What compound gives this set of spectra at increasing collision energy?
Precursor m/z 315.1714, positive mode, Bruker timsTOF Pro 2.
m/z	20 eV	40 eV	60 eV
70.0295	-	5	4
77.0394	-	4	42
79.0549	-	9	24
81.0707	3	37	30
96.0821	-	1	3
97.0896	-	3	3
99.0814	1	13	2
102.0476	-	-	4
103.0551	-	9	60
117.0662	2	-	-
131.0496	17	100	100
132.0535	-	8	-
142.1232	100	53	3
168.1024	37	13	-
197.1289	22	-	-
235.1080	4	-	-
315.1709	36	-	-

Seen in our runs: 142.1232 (C8H16NO+) tops the low-energy scan, 131.0496 (C9H7O+) tops the high-energy scan.
- Adduct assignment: [M+H]+
- Which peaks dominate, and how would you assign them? 197.1289 C10H17N2O2+; 168.1024 C9H14NO2+; 142.1232 C8H16NO+; 131.0496 C9H7O+; 103.0551 C8H7+; 99.0814 C6H11O+; 81.0707 C6H9+; 79.0549 C6H7+
- Elemental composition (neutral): C18H22N2O3
- Suggested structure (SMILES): O=C(NCc1coc2ccccc12)N1CCOC2(CCCC2)C1
